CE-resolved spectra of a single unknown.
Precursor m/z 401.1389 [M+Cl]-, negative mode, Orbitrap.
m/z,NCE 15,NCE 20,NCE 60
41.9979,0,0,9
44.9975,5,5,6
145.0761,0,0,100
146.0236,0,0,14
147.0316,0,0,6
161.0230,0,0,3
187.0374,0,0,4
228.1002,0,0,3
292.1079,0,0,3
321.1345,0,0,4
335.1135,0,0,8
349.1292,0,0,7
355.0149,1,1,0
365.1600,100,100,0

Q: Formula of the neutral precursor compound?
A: C20H22N4O3
Q: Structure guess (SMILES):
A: COc1ccc(Cc2n[nH]c(Nc3cc(C)cc(C)c3)nc2=O)cc1OC
